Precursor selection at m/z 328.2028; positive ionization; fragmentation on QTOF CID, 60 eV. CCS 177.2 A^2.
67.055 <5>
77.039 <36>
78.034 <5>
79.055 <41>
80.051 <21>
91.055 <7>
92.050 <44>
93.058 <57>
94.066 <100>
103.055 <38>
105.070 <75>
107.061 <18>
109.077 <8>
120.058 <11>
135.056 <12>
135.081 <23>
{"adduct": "[M+H]+", "neutral_mass": "327.1947", "formula": "C19H25N3O2", "fragments": "105.070 C8H9+; 94.066 C6H8N+; 93.058 C6H7N+; 92.050 C6H6N+; 79.055 C6H7+", "smiles": "COc1ccccc1C(C)NC(=O)N(Cc1cccnc1)C(C)C"}
